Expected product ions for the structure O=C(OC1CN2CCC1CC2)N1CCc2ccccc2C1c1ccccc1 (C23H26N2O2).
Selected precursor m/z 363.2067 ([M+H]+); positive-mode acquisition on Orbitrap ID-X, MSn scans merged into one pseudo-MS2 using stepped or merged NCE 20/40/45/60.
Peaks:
51.0229 19 C4H3+
81.0697 8 C6H9+
82.0650 47 C5H8N+
89.0385 6 C7H5+
91.0541 33 C7H7+
95.0490 28 C6H7O+
105.0333 26
110.0963 79 C7H12N+
115.0541 42 C9H7+
178.0776 31 C14H10+
193.1011 90 C15H13+
363.2061 100 C23H27N2O2+
